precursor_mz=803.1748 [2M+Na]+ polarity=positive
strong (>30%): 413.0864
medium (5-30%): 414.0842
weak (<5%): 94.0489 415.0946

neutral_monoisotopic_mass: 390.0940. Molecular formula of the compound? C18H13F3N4O3. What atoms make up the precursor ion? C36H26F6N8NaO6+. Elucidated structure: Cn1nc(C(=O)NCC(=O)Nc2ccc(F)c(F)c2F)c2ccccc2c1=O. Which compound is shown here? 2-[(3-methyl-4-oxo-3,4-dihydrophthalazin-1-yl)formamido]-N-(2,3,4-trifluorophenyl)acetamide. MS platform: Bruker timsTOF Pro 2. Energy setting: stepped 20/40/60 eV. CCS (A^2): 259.9.
